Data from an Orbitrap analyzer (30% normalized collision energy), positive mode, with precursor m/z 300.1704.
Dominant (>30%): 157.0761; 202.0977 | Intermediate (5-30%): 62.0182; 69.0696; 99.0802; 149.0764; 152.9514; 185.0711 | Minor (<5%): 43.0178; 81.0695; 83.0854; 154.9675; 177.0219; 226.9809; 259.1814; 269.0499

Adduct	[M+H]+
Neutral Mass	299.1634
Fragments	202.0977 C11H12N3O+, 185.0711 C11H9N2O+, 157.0761 C10H9N2+
Formula	C17H21N3O2
Groups	amide, benzene ring, pyrazole
Smiles	CC1(NC(=O)Cc2cnn(-c3ccccc3)c2)CCOCC1
